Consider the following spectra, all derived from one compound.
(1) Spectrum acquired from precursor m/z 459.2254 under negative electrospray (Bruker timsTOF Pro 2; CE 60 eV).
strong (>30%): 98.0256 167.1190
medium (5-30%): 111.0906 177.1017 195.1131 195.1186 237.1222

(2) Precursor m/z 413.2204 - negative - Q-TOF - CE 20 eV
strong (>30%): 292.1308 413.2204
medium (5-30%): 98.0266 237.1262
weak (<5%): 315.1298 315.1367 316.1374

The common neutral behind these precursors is 414.2272 from 459.2254 as [M+HCOO]-, 414.2277 from 413.2204 as [M-H]-.
Candidate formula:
C22H30N4O4
Fragment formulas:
from the [M+HCOO]- precursor, 195.1131 C10H15N2O2-; 177.1017 C10H13N2O-; 167.1190 C9H15N2O-; 98.0256 C4H4NO2-
Any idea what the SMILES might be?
N(C(=O)CCNC(=O)N(C)Cc1ccccc1)C1CCC(N2C(=O)CCC2=O)CC1
